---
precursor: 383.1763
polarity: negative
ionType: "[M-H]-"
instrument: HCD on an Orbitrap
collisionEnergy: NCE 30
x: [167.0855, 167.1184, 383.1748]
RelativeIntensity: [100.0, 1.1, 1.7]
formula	C25H24N2O2
smiles	CC(=O)N1CCCc2cc(NC(=O)Cc3ccc(-c4ccccc4)cc3)ccc21
